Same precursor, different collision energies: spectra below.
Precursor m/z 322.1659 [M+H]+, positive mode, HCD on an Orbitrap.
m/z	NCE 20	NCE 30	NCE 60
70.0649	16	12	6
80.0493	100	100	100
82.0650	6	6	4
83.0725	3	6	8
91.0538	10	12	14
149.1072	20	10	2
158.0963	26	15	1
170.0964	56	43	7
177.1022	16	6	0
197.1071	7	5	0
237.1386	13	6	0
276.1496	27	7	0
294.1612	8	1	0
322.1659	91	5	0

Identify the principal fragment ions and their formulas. 177.1022 C10H13N2O+; 149.1072 C9H13N2+; 80.0493 C5H6N+; 70.0649 C4H8N+
What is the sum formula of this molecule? C18H19N5O
Tentative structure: O=C(Cn1cccc1)N1CCC(n2cc(-c3ccccc3)nn2)C1
